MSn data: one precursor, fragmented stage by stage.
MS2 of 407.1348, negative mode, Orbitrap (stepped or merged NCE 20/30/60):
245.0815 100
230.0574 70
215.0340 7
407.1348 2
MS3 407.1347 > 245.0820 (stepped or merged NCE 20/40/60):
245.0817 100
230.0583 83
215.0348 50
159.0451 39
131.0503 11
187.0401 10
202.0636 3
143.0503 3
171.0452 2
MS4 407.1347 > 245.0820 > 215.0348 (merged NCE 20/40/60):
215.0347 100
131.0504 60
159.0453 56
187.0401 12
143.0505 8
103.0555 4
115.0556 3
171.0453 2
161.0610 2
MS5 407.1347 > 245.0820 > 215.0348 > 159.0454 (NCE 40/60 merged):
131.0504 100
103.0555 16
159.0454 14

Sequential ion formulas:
C20H23O9- -(C6H10O5)-> C14H13O4- -(C2H6)-> C12H7O4- -(C2O2)-> C10H7O2-
Precursor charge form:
[M-H]-
From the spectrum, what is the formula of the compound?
C20H24O9
npclassifier:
Polyketides; Naphthalenes; Naphthalenes and derivatives
Structure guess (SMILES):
COc1cc(OC2OC(CO)C(O)C(O)C2O)c2c(O)c(C(C)=O)c(C)cc2c1
Identity:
Torachrysone 8-O-Glucoside
Top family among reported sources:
Polygonaceae
